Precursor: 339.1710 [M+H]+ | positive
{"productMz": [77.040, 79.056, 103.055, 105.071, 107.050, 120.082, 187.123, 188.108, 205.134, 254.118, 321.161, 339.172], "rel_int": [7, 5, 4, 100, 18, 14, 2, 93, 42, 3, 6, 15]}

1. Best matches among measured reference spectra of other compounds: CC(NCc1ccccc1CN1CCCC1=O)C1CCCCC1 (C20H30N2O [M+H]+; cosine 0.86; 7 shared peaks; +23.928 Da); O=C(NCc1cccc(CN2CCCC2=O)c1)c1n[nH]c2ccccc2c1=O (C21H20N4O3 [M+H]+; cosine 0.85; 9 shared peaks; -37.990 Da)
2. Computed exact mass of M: 338.1630
3. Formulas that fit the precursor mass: C20H22N2O3 (+2.0 ppm), C15H28FO5P (-6.3 ppm), C20H25ClF2 (+7.2 ppm); 46 CHNOPSFCl formulas within 10 ppm
4. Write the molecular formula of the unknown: C20H22N2O3
5. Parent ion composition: C20H23N2O3+
6. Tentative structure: O=C(Cc1ccccc1O)NCc1ccccc1CN1CCCC1=O
7. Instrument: Bruker timsTOF Pro 2
8. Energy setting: 20/40/60 eV combined
9. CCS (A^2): 179.4
